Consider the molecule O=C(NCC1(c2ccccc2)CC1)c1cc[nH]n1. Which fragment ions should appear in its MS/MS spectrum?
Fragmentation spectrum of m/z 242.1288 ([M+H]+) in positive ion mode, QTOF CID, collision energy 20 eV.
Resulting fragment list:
91.0551 7
95.0249 100
103.0553 3
112.0514 54
124.0514 3
129.0705 4
131.0865 66
148.1132 62
224.1172 3
242.1296 16
Ion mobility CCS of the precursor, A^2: 154.8
